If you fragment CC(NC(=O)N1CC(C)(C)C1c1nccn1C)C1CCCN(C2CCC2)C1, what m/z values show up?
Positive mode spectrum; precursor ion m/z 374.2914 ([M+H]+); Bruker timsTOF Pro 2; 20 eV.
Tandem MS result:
137.1077 797
166.1343 496
209.1652 999
238.1923 32
374.2920 312
